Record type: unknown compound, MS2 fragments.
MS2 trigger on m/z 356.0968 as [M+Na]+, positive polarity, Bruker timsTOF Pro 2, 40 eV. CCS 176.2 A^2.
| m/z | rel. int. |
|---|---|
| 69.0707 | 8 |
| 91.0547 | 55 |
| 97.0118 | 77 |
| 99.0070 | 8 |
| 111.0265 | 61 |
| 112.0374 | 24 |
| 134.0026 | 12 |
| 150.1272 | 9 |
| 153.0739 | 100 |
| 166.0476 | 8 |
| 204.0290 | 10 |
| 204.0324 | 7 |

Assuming [M+Na]+, what neutral mass results? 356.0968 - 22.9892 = 333.1076 Da.
Mass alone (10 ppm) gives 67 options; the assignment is C14H23NO4S2, error +2.2 ppm, RDBE 4.
My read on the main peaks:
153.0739 C9H13S+, loss of C5H10NNaO4S
134.0026 C5H5NNaS+, loss of C9H18O4S
97.0118 C5H5S+, loss of C9H18NNaO4S
69.0707 C5H9+, loss of C9H14NNaO4S2
Parts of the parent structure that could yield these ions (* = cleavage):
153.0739 *C(c1cccs1)C(C)(C)C
134.0026 *NC(*)c1cccs1
97.0118 *C(*)c1cccs1
69.0707 *C(*)C(C)(C)C
The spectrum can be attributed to N-[2,2-dimethyl-1-(thiophen-2-yl)propyl]-2-(2-methoxyethanesulfonyl)acetamide, C14H23NO4S2, COCCS(=O)(=O)CC(=O)NC(c1cccs1)C(C)(C)C.
